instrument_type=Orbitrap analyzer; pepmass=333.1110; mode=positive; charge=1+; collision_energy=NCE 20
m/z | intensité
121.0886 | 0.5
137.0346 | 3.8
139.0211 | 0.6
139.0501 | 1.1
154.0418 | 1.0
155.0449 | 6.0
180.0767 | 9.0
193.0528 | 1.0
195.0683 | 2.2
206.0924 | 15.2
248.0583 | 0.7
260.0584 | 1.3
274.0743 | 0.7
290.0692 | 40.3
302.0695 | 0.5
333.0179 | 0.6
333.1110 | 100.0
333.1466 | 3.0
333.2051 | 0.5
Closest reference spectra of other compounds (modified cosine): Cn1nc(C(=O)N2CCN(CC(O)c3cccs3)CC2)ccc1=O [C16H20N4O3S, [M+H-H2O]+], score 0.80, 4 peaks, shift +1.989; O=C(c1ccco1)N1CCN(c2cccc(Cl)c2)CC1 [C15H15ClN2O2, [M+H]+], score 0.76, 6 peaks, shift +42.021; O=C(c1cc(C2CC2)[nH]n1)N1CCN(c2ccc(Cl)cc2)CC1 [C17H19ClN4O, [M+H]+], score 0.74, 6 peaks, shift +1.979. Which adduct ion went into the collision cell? [M+H]+. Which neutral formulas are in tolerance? C11H22F2N2O3S2 (-0.8 ppm), C16H17ClN4O2 (-0.8 ppm), C11H14F2N6O4 (-2.2 ppm), C13H23ClF2O3S (+3.8 ppm); 40 CHNOPSFCl formulas within 5 ppm. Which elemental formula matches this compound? C16H17ClN4O2. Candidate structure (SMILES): Cn1nc(C(=O)N2CCN(c3ccccc3Cl)CC2)ccc1=O.
